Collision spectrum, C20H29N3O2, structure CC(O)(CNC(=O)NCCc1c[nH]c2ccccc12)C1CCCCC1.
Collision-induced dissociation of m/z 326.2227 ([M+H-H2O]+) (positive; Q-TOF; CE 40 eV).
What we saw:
productMz = np.array([144.082, 187.087, 81.070, 132.081, 140.144, 123.118, 117.070])
RelativeIntensity = np.array([100, 10, 6, 4, 3, 3, 2])
annotation = ["C10H10N+", "C11H11N2O+", "C6H9+", "C9H10N+", "C9H18N+", "C9H15+", ""]
CCS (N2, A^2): 176.1
